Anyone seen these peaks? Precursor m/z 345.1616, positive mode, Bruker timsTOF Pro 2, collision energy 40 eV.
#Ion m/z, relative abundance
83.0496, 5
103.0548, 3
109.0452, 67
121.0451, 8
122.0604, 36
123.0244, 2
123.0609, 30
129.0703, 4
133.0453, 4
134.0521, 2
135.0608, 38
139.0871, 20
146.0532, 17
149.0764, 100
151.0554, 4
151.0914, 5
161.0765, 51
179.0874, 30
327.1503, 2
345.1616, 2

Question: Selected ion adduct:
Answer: [M+H]+
Question: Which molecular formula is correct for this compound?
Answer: C19H21FN2O3
Question: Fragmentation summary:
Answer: 179.0874 C11H12FO+, 161.0765 C11H10F+, 149.0764 C10H10F+, 139.0871 C7H11N2O+, 135.0608 C9H8F+, 123.0609 C8H8F+, 122.0604 C7H8NO+, 109.0452 C7H6F+
Question: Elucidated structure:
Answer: COc1ccnc(CNC(=O)C2(c3cccc(F)c3)CCOCC2)c1
